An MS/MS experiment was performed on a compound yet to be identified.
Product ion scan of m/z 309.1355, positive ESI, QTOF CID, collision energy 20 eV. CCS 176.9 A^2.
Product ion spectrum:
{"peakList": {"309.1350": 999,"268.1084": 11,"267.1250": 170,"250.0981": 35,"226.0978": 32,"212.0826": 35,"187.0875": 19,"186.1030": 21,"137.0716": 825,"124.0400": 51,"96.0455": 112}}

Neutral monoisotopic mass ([M+H]+): 309.1355 - 1.0073 = 308.1282 Da
35 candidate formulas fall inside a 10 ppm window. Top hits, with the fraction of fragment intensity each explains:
C15H21N2O3P -2.5 ppm, 100%
C17H16N4O2 +2.9 ppm, 100%
C16H21ClN2O2 -3.0 ppm, 100%
C9H20N6O4S +5.0 ppm, 100%
Rather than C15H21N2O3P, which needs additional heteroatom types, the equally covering C17H16N4O2 is selected (+2.9 ppm, RDBE 12).
Subformula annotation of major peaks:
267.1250 C15H15N4O+, loss of C2H2O
212.0826 C12H10N3O+, loss of C5H7NO
137.0716 C7H9N2O+, loss of C10H8N2O
124.0400 C6H6NO2+, loss of C11H11N3
96.0455 C5H6NO+, loss of C12H11N3O
Interpreted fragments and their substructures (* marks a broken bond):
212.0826 *C(=O)N(C)c1ccc(-c2ccccc2)nn1
124.0400 *C(=O)c1oc(C)nc1C
96.0455 *c1oc(C)nc1C
Identified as n1nc(N(C)C(=O)c2oc(C)nc2C)ccc1-c1ccccc1 (molecular formula C17H16N4O2).
